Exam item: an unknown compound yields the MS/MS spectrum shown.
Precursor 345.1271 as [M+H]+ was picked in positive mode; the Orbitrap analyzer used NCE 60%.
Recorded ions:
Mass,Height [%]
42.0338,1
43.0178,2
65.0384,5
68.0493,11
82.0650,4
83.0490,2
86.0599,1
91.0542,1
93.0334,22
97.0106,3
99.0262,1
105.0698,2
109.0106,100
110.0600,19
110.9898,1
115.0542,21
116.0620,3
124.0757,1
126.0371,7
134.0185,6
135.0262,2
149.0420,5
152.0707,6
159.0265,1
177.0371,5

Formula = C18H20N2O3S
Smiles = Cc1noc(C)c1CCC(=O)NCC(c1ccsc1)c1ccco1
